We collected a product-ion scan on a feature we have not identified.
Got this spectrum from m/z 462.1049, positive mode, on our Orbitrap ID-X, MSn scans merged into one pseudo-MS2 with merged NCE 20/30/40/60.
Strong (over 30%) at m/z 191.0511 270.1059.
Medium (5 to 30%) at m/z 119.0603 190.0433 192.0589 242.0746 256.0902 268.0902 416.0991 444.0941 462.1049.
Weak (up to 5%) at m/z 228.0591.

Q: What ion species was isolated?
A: [M+H]+
Q: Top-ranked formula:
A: C22H21ClFN3O3S
Q: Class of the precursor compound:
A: Benzenoids > Phenol ethers
Q: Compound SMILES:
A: O=C(O)C1(Cc2cccc(Nc3nccs3)n2)CCC(Oc2cccc(Cl)c2F)CC1
